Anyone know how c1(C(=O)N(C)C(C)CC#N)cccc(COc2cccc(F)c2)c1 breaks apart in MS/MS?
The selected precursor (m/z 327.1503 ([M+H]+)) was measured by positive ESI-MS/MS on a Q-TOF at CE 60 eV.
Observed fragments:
(90.047, 999); (118.042, 386); (89.039, 259) (C7H5+); (116.050, 121); (103.055, 76); (117.058, 60) (C8H7N+); (131.074, 54); (77.039, 35) (C6H5+); (153.070, 35) (C12H9+); (183.062, 34) (C13H8F+); (152.063, 31); (120.082, 30); (92.061, 27) (C7H8+); (68.050, 25) (C4H6N+); (115.055, 25); (148.077, 22); (143.074, 22).
Ion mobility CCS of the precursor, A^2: 176.7
